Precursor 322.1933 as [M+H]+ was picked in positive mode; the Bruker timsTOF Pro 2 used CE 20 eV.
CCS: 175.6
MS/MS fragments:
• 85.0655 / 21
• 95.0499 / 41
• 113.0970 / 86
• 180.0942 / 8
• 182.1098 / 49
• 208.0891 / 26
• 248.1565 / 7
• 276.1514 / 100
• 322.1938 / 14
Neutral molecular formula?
C17H24FN3O2
Neutral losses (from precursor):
C2H6O (ethanol) to 276.1514
Substance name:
1-(1-ethoxycyclopentanecarbonyl)-4-(6-fluoropyridin-2-yl)piperazine
Canonical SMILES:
CCOC1(C(=O)N2CCN(c3cccc(F)n3)CC2)CCCC1
